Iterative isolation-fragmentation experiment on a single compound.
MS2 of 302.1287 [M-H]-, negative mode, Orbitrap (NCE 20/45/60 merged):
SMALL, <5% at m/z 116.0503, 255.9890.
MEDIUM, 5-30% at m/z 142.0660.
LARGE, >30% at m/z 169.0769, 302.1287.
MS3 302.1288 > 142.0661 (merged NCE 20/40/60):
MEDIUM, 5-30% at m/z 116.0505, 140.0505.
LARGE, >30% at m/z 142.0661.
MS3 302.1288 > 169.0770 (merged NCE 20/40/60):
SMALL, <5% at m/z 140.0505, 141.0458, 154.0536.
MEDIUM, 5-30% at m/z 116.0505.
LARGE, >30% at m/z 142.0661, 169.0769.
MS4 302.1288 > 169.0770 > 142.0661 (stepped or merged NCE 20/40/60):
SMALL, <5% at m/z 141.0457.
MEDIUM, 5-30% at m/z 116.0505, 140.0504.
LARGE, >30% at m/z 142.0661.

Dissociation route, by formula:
C19H16N3O- -(C9H8N2O)-> C10H8N-
C19H16N3O- -(C8H7NO)-> C11H9N2- -(CHN)-> C10H8N-
Question: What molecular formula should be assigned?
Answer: C19H17N3O
Question: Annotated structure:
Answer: CN1c2ccccc2C(=O)N2CCc3c([nH]c4ccccc34)C21
Question: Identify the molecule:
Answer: Evodiamine
